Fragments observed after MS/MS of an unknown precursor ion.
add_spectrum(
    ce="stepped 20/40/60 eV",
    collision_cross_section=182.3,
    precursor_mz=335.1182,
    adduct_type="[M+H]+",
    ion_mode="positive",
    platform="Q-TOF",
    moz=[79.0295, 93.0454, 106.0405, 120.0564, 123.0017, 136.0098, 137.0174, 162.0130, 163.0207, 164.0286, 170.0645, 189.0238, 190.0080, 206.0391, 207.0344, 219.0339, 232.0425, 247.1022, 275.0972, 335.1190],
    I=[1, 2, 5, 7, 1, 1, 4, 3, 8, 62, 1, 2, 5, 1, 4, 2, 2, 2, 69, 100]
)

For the [M+H]+ case the neutral comes to 335.1182 - 1.0073 = 334.1109 Da.
Against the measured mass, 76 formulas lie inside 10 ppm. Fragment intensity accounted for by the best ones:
C12H19FN4O4S -0.5 ppm, 98%
C13H23N2O4PS -2.1 ppm, 99%
C11H17F2N6O2P -2.8 ppm, 99%
C15H18N4O3S +2.9 ppm, 100%
C11H18N4O8 -4.6 ppm, 100%
No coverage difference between C15H18N4O3S and C11H18N4O8 was observed; formula = C15H18N4O3S (+2.9 ppm, RDBE 9).
Reading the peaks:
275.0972 C13H15N4OS+, loss of C2H4O2
207.0344 C8H7N4OS+, loss of C7H12O2
190.0080 C8H4N3OS+, loss of C7H15NO2
164.0286 C7H6N3S+, loss of C8H13NO3
Substructures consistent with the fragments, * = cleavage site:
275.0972 *C(NC(=O)c1cnc(-c2ncccn2)s1)C(C)(C)C
207.0344 *NC(=O)c1cnc(-c2ncccn2)s1
190.0080 *C(=O)c1cnc(-c2ncccn2)s1
164.0286 *c1cnc(-c2ncccn2)s1
Final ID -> COC(=O)C(NC(=O)c1cnc(-c2ncccn2)s1)C(C)(C)C | C15H18N4O3S
